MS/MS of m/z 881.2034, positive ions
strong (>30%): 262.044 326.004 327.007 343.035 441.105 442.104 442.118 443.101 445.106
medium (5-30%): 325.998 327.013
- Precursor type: [2M+H]+
- exact_mass_neutral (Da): 440.0973
- Formula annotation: C20H22ClFN2O4S
- Any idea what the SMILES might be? O=C(NCC1CCCCO1)c1ccc(CNS(=O)(=O)c2ccc(F)c(Cl)c2)cc1
- Instrument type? Bruker timsTOF Pro 2
- CE: 60 eV
- CCS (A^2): 278.8
